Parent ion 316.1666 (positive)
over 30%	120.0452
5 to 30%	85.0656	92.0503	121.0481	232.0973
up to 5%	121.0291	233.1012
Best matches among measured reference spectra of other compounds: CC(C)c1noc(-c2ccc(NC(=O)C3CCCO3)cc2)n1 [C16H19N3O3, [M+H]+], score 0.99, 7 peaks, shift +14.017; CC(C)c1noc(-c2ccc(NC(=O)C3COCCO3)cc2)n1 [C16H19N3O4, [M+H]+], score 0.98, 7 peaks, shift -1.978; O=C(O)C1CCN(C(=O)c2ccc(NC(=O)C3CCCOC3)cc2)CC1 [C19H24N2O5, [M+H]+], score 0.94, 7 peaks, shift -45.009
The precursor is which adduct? [M+H]+
State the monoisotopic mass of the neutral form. 315.1583
Formula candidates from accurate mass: C17H21N3O3 (+3.3 ppm), C12H27FNO5P (-5.6 ppm), C12H21F4N3O2 (+7.4 ppm); 33 CHNOPSFCl formulas within 10 ppm
Proposed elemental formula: C17H21N3O3
Detected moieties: amide; benzene ring
Annotated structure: CC(C)c1noc(-c2ccc(NC(=O)C3CCCCO3)cc2)n1
Instrument: Bruker timsTOF Pro 2
Which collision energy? 40 eV
Collision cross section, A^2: 185.4
